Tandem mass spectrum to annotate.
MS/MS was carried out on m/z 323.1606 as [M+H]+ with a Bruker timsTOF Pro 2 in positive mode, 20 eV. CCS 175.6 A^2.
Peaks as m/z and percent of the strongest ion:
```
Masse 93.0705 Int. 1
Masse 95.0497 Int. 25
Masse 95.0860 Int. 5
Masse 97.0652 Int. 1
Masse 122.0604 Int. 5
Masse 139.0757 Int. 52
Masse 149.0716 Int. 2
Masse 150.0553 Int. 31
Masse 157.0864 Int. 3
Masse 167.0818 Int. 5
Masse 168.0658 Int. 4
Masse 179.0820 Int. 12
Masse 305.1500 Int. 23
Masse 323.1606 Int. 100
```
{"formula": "C16H22N2O5", "smiles": "N(CC(C(=O)O)C1CCOCC1)C(=O)c1ncccc1OCC"}
